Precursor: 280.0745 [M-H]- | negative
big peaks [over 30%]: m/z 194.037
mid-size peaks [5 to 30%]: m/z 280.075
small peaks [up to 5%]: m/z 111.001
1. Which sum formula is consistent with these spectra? C14H16ClNO3
2. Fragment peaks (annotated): 194.037 C10H9ClNO-, 111.001 C6H4Cl-
3. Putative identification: 3-[1-(2-chlorophenyl)-N-cyclopropylformamido]-2-methylpropanoic acid
4. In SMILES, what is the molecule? c1cccc(C(=O)N(CC(C)C(=O)O)C2CC2)c1Cl
5. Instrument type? Bruker timsTOF Pro 2
6. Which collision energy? 20 eV
7. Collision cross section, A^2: 173.2
